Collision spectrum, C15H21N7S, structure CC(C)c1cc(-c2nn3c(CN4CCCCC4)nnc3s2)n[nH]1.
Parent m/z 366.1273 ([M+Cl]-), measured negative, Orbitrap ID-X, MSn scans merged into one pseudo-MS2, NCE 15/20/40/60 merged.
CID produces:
330.1504	100	C15H20N7S-
246.0689	8	C10H10N6S-
148.0752	23
134.0722	63
133.0519	8
119.0489	27
118.0412	35
57.9754	7
